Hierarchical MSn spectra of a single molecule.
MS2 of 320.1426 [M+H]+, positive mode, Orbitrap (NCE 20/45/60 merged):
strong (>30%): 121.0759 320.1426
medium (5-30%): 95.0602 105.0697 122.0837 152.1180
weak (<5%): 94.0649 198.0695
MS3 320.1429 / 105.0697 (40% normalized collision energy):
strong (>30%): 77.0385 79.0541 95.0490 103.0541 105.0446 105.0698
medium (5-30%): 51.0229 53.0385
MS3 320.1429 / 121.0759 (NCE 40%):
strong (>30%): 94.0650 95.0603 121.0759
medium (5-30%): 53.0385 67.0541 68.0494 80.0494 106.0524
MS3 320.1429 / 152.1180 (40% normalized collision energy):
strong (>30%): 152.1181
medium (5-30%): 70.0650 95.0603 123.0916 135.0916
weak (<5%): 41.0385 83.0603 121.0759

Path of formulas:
C16H22N3O2S+, minus C8H13N3O2S gives C8H9+
C16H22N3O2S+, minus C9H13NO2S gives C7H9N2+
C16H22N3O2S+, minus C8H8O2S gives C8H14N3+
Question: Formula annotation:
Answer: C16H21N3O2S
Question: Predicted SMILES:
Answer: Cc1cnn(CC2CN(S(=O)(=O)CCc3ccccc3)C2)c1
